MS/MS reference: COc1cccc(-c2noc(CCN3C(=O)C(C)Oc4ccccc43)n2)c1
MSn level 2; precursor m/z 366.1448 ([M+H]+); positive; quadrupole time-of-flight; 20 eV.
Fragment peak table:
strong (>30%): 176.0711 [C10H10NO2+] 203.0819 [C11H11N2O2+] 218.0818
medium (5-30%): 148.0763 [C9H10NO+] 149.0730 [C8H9N2O+] 164.0712 [C9H10NO2+] 366.1463 [C20H20N3O4+]
Ion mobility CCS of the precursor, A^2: 185.8
